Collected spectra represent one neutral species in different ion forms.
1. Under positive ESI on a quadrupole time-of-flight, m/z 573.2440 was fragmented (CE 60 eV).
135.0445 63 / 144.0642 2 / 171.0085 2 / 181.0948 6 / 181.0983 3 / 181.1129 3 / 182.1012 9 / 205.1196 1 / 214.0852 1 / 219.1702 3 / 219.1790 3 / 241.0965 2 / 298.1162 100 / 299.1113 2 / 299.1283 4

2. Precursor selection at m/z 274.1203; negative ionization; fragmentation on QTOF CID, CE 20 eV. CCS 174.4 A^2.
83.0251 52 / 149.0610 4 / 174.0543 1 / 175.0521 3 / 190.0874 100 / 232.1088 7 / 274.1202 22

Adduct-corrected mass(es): 275.1274 from 573.2440 as [2M+Na]+, 275.1276 from 274.1203 as [M-H]-.
formula	C14H17N3O3
fragments	from the [2M+Na]+ precursor, 298.1162 C14H17N3NaO3+, 135.0445 C8H7O2+
name	3-hydroxy-4-methyl-N-[2-(5-methyl-1,2,4-oxadiazol-3-yl)propan-2-yl]benzamide
smiles	Cc1nc(C(C)(C)NC(=O)c2ccc(C)c(O)c2)no1
